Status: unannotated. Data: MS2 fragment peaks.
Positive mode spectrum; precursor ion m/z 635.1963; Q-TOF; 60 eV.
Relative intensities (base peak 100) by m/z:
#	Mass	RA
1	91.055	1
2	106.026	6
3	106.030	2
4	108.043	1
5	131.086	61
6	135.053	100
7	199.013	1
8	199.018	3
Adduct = [2M+Na]+
Formula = C15H18N2O3S
Smiles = CCc1nc(CS(=O)(=O)C2CCCc3ccccc32)no1
